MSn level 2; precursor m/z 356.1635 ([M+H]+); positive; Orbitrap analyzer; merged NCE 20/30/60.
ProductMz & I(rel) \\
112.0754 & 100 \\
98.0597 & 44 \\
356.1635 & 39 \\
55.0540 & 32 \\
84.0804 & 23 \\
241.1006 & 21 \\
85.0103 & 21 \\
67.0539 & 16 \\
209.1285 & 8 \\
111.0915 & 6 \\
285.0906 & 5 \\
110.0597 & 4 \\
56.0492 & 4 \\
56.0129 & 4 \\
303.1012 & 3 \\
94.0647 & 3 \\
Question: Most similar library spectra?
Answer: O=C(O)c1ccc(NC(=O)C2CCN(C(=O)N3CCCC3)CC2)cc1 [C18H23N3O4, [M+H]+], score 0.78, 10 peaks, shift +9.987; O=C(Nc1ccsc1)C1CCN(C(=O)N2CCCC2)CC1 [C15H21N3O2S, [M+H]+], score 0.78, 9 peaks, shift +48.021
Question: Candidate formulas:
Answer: C16H25N3O4S (-1.0 ppm), C9H19F6N7O (+2.0 ppm), C20H17N7 (+4.7 ppm); 29 CHNOPSFCl formulas within 5 ppm
Question: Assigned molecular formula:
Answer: C16H25N3O4S
Question: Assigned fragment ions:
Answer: 241.1006 C11H17N2O2S+, 209.1285 C11H17N2O2+, 112.0754 C6H10NO+, 98.0597 C5H8NO+, 85.0103 C4H5S+, 84.0804 C5H10N+, 67.0539 C5H7+, 55.0540 C4H7+
Question: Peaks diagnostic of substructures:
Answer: 84.0804 = tetrahydropyridinium (piperidine type)
Question: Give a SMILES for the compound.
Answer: O=C(NC1CSC(C(=O)O)C1)C1CCN(C(=O)N2CCCC2)CC1
